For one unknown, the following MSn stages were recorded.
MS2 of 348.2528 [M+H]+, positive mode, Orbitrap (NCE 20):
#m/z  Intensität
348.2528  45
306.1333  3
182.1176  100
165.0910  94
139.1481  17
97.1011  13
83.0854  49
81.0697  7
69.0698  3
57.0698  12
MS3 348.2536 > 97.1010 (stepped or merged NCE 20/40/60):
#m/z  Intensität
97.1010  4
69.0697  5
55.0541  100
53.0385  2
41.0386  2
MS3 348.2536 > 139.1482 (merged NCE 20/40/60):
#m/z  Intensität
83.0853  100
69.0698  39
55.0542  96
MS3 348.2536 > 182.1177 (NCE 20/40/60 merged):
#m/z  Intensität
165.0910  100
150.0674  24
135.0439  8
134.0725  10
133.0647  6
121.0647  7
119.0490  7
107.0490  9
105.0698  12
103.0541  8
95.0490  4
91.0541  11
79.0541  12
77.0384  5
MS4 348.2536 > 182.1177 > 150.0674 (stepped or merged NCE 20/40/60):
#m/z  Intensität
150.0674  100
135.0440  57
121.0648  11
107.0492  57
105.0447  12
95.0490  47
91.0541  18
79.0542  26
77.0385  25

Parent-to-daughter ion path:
C21H34NO3+ -(C14H21NO3)-> C7H13+
C21H34NO3+ -(C11H15NO3)-> C10H19+
C21H34NO3+ -(C11H18O)-> C10H16NO2+ -(CH6N)-> C9H10O2+
formula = C21H33NO3
smiles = CCCCC1CCC(C(=O)NCCc2ccc(OC)c(OC)c2)CC1
